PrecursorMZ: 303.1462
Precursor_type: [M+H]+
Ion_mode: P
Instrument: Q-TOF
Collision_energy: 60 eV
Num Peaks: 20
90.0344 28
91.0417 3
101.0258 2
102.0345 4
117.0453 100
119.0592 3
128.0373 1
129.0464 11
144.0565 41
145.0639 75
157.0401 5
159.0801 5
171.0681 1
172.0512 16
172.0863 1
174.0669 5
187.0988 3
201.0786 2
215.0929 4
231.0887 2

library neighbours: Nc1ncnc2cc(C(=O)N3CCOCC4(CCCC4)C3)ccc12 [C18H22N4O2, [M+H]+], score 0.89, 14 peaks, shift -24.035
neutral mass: 302.1379
candidate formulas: C7H20ClFN8O2 (+2.5 ppm), C15H18N4O3 (+3.4 ppm), C10H24F2N4S2 (-7.0 ppm); 32 CHNOPSFCl formulas within 10 ppm
formula: C15H18N4O3
fragments: 172.0512 C9H6N3O+, 144.0565 C8H6N3+, 129.0464 C8H5N2+
rdbe: 9
smiles: CC1COC(CO)CN1C(=O)c1ccc2c(N)ncnc2c1
name: [4-(4-aminoquinazoline-7-carbonyl)-5-methylmorpholin-2-yl]methanol
